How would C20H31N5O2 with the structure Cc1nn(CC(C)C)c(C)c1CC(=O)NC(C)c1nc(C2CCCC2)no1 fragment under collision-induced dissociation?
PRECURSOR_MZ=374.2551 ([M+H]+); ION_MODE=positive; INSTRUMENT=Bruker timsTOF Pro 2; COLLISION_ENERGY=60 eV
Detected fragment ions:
[
[68.0493 4] "C4H6N+"
[109.0762 100] "C6H9N2+"
[137.0712 19] "C7H9N2O+"
[165.1392 16] "C10H17N2+"
[193.1342 2] "C11H17N2O+"
]
CCS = 201.3
